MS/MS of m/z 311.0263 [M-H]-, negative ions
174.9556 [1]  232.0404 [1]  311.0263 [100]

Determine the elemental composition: C13H13ClN2O3S. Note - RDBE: 8. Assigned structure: COc1ccc(Cl)cc1S(=O)(=O)Nc1ccnc(C)c1. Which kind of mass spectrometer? Orbitrap ID-X. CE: NCE 20%.
